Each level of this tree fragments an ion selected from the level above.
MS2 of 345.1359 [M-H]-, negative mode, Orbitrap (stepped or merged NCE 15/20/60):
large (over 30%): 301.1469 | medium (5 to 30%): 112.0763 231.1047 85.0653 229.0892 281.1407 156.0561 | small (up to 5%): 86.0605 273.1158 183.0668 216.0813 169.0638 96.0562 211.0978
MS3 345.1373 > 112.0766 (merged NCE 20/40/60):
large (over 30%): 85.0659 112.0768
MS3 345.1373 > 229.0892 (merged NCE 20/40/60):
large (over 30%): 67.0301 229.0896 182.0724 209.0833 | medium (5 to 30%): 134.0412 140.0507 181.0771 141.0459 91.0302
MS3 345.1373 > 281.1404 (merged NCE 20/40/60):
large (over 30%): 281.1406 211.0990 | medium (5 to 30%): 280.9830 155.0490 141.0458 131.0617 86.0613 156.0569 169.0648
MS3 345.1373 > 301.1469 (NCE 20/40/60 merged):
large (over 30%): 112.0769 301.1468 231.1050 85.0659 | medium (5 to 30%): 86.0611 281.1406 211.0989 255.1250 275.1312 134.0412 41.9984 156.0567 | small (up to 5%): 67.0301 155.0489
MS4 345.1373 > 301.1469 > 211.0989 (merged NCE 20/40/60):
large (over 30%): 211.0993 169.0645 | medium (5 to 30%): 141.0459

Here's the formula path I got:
C17H18FN4O3- -(C11H8FN3O2)-> C6H10NO-
C17H18FN4O3- -(C5H8O3)-> C12H10FN4-
C17H18FN4O3- -(CHFO2)-> C16H17N4O-
C17H18FN4O3- -(CO2)-> C16H18FN4O- -(C4H7FO)-> C12H11N4-
- Formula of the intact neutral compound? C17H19FN4O3
- Identify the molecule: 3-{3-[(2-fluorophenyl)methyl]-5H,6H,7H,8H-[1,2,4]triazolo[4,3-a]pyrazin-7-yl}-2,2-dimethyl-3-oxopropanoic acid
- Best-matching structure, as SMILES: c1ccc(Cc2nnc3n2CCN(C(=O)C(C)(C)C(=O)O)C3)c(F)c1
